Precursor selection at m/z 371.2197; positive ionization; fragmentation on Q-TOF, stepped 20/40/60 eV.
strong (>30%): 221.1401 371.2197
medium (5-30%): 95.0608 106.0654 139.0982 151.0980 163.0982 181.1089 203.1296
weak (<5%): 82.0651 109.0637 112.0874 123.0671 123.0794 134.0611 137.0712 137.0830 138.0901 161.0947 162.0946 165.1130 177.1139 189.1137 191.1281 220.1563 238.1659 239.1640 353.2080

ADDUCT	[M+H]+
FORMULA	C19H26N6O2
SMILES	CN(C)c1cc(N2CC(O)CC2CNC(=O)CCc2ccncc2)ncn1
NAME	N-{[(2R,4R)-1-[6-(dimethylamino)pyrimidin-4-yl]-4-hydroxypyrrolidin-2-yl]methyl}-3-(pyridin-4-yl)propanamide
